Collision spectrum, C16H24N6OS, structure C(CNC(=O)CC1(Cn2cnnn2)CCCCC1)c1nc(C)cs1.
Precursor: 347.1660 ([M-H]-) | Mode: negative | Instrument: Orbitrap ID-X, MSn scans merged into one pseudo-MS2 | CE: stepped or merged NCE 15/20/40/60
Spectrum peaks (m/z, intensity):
tall [>30%]: 41.0143,41.9983 [CNO-],194.1297
medium [5-30%]: 176.1193
short [<5%]: 151.1240,319.1609
